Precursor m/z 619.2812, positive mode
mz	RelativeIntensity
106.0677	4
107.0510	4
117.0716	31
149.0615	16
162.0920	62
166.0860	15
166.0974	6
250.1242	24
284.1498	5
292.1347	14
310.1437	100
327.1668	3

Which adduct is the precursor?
[2M+H]+
Formula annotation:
C19H19NO3
Identify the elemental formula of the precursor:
C38H39N2O6+
Give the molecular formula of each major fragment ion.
292.1347 C19H18NO2+, 250.1242 C17H16NO+, 162.0920 C10H12NO+, 149.0615 C9H9O2+, 117.0716 C9H9+, 106.0677 C7H8N+
2D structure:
C1CC(C(=O)NC(CC(=O)O)c2ccccc2)c2ccccc21
Which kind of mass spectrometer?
Bruker timsTOF Pro 2
Collision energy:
40 eV
Collision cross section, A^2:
244.3
